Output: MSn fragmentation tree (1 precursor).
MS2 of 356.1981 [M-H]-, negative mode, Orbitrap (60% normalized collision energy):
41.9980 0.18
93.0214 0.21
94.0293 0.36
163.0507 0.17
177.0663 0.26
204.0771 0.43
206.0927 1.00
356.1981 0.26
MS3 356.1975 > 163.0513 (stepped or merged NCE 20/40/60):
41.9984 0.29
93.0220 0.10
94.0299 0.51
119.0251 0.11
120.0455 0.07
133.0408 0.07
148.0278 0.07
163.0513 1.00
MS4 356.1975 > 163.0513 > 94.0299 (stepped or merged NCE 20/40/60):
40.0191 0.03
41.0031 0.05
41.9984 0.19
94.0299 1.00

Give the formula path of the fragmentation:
C20H26N3O3- -(C12H19NO)-> C8H7N2O2- -(C3H3NO)-> C5H4NO-
1. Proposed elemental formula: C20H27N3O3
2. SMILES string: C(=O)(c1ccc(=O)[nH]c1)N1CCN(C(=O)C2CC2C2CCCCC2)CC1
